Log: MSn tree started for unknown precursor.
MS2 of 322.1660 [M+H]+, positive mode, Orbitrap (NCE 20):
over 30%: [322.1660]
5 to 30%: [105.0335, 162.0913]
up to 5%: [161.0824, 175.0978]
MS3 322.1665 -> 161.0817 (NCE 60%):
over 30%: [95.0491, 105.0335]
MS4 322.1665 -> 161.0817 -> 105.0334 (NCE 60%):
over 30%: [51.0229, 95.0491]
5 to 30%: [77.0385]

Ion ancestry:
C18H20N5O+ -(C10H11NO)-> C8H9N4+
{"formula": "C18H19N5O", "smiles": "O=C(c1ccccc1)N1CCCN(c2ncnc3[nH]ccc23)CC1"}
